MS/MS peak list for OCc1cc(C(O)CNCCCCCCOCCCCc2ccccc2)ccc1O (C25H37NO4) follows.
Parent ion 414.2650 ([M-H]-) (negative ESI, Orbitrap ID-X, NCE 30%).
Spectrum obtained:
(163.063,6%)
(366.242,8%)
(378.242,10%)
(394.237,51%)
(396.253,100%)
(414.264,8%)
